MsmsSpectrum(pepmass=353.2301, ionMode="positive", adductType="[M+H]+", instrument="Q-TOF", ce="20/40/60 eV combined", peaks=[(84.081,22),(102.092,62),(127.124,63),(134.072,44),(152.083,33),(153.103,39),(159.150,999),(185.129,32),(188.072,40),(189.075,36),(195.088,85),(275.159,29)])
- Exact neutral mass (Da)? 352.2223
- Ion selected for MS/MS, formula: C16H29N6O3+
- For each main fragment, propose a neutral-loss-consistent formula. 195.088 C8H11N4O2+; 185.129 C9H17N2O2+; 159.150 C8H19N2O+; 153.103 C8H13N2O+; 152.083 C7H10N3O+; 134.072 C7H8N3+; 127.124 C7H15N2+; 102.092 C5H12NO+
- The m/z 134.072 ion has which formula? C7H8N3+
- Determine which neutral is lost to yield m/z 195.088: C8H18N2O
- Formula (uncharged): C16H28N6O3
- Calculate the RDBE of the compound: 6
- Groups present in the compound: methoxy, tertiary amine, urea, piperazine
- Suggested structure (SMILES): COCCN1CCN(C(=O)NCc2nnc(C3CCCO3)[nH]2)CC1C
